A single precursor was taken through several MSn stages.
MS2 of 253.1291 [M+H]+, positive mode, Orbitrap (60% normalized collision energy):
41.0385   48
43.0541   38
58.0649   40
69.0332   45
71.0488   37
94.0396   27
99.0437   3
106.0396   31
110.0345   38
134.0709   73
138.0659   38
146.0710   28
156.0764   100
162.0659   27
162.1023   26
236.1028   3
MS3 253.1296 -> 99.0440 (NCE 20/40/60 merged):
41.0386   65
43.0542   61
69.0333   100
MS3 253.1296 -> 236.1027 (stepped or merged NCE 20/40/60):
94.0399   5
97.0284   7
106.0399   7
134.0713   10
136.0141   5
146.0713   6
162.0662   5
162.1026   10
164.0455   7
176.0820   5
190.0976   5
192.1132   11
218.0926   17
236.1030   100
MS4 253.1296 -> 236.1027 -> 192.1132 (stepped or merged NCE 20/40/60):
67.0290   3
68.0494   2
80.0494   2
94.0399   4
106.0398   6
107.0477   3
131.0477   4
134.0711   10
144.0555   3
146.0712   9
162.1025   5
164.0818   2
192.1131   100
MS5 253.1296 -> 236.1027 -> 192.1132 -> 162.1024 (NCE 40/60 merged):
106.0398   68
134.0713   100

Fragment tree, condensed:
C11H17N4O3+ -(C6H10N4O)-> C5H7O2+
C11H17N4O3+ -(H3N)-> C11H14N3O3+ -(CO2)-> C10H14N3O+ -(CH2O)-> C9H12N3+
FORMULA	C11H16N4O3
SMILES	CCn1cc(NC(=O)C2CCOC2)c(C(N)=O)n1
